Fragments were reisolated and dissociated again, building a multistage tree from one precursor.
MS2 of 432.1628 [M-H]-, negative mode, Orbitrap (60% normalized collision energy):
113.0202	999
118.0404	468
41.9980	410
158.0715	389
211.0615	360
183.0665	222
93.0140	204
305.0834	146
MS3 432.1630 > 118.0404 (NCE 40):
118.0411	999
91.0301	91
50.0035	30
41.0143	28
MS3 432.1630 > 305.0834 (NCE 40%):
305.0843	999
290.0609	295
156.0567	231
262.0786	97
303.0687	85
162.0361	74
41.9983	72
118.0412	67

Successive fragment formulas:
C24H20F2N5O- -(C18H16F2N2O)-> C6H4N3-
{"formula": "C24H21F2N5O", "smiles": "O=C(c1cc(F)ccc1F)N1CCC2(C1)Nc1cccnc1N=C2NCc1ccccc1"}
